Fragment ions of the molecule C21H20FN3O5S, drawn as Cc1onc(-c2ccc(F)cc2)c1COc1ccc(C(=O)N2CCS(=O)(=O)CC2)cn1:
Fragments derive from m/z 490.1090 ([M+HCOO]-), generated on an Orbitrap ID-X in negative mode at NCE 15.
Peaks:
44.9977 1.000
255.0436 0.204
490.1135 0.037
